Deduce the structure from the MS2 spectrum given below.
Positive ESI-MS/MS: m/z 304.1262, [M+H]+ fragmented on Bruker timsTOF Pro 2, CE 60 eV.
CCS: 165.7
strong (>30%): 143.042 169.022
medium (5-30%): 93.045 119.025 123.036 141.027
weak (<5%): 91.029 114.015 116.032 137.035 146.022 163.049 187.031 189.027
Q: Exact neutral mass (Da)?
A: 303.1195
Q: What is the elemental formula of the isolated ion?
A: C13H17F3N3O2+
Q: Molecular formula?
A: C13H16F3N3O2
Q: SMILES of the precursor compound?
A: CC1(CNC(=O)Nc2ccc(C(F)(F)F)nc2)CCOC1
Q: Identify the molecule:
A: 3-[(3-methyloxolan-3-yl)methyl]-1-[6-(trifluoromethyl)pyridin-3-yl]urea
